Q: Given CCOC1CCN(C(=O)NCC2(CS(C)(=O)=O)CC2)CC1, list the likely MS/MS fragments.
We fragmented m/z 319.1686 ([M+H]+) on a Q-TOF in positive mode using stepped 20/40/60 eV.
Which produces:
319.169 100
273.127 44
206.119 7
190.054 3
156.102 62
147.048 10
130.123 47
128.071 52
112.113 15
110.061 3
100.040 4
84.081 88
CCS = 175.3
